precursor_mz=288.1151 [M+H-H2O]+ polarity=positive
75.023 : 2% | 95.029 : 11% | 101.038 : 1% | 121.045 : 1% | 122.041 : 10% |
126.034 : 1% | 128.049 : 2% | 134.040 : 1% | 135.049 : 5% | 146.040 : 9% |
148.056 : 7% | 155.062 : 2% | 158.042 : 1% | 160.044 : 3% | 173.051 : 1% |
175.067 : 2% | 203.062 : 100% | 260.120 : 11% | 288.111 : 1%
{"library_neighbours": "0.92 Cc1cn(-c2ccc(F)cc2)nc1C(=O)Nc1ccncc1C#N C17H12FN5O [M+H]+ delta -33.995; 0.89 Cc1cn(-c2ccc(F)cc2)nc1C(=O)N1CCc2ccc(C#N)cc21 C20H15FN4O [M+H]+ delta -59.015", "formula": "C15H16FN3O3", "precursor_ion": "C15H15FN3O2+", "smiles": "Cc1cn(-c2ccc(F)cc2)nc1C(=O)N(C)C(C)C(=O)O", "instrument": "Bruker timsTOF Pro 2", "collision_energy": "20/40/60 eV combined", "ccs": "164.1"}
